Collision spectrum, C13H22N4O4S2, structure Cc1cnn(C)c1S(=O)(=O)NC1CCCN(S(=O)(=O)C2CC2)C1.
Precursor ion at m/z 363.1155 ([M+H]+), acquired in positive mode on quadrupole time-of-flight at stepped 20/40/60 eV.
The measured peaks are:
abundant (above 30% of base peak) | 97.0764 [C5H9N2+] 188.0746 [C8H14NO2S+] 363.1159 [C13H23N4O4S2+]
less abundant (5-30%) | 82.0658 [C5H8N+] 84.0817 [C5H10N+] 105.0009 [C3H5O2S+] 124.1125 134.0276 [C4H8NO2S+] 203.0858 [C8H15N2O2S+] 267.0472 [C8H15N2O4S2+]
low abundance (below 5%) | 96.0815 110.0968 159.0226 [C5H7N2O2S+]
Ion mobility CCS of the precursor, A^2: 172.1
